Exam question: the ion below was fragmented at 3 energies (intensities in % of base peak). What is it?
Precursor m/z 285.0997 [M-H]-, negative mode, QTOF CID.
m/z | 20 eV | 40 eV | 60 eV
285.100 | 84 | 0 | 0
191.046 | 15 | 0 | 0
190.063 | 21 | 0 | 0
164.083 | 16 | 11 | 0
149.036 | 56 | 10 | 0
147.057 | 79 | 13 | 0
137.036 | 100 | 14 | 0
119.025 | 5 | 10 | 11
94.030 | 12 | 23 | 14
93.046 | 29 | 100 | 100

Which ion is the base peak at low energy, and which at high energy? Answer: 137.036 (C6H5N2O2-) and 93.046 (C5H5N2-), respectively.
Elemental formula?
C14H14N4O3
Compound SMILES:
c1(O)ccc(C(=O)NCCC(=O)Nc2ccncc2)cn1
Substance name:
3-[(6-hydroxypyridin-3-yl)formamido]-N-(pyridin-4-yl)propanamide
